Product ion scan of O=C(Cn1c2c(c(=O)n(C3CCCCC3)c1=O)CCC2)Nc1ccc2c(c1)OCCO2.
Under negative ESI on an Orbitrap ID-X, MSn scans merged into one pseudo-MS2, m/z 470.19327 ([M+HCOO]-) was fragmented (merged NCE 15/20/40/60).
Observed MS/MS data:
# Peak m/z	Relative	assignment
233.12926	1000	C13H17N2O2-
424.18763	452	C23H26N3O5-
151.05120	341	C7H7N2O2-
122.06097	316	C7H8NO-
247.14478	189	C14H19N2O2-
273.12408	170	C15H17N2O3-
148.04027	117	C8H6NO2-
41.99835	71	CNO-
122.02465	65	C6H4NO2-
149.01161	64	C7H3NO3-
164.05890	39	C8H8N2O2-
396.15627	37	C21H22N3O5-
